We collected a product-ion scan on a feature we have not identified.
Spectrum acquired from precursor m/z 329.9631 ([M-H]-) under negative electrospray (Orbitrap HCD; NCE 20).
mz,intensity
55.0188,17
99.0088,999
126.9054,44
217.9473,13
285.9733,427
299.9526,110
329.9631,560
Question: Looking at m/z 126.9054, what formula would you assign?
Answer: I-
Question: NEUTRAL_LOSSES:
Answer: CH2O (formaldehyde) to 299.9526; CO2 (carbon dioxide) to 285.9733
Question: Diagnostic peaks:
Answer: 126.9054 = iodide
Question: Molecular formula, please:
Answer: C11H10INO3
Question: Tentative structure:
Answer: O=C(O)C1CC(=O)N(c2ccc(I)cc2)C1
